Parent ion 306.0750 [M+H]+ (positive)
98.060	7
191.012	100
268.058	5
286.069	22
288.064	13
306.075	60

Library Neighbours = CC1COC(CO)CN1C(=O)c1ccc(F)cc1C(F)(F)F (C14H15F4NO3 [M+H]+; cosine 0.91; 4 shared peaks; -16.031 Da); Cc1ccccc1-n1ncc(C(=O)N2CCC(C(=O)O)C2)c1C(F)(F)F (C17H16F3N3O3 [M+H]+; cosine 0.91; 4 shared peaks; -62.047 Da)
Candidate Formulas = C13H11F4NO3 (+0.7 ppm), C10H18ClF2NO3S (+4.3 ppm), C10H12FN3O7 (+5.9 ppm); 58 CHNOPSFCl formulas within 10 ppm
Formula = C13H11F4NO3
Fragments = 288.064 C13H10F4NO2+, 286.069 C13H11F3NO3+, 191.012 C8H3F4O+
Smiles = O=C(O)C1CCN(C(=O)c2ccc(F)cc2C(F)(F)F)C1
Instrument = Bruker timsTOF Pro 2
Collision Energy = 20 eV
Ccs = 156.1
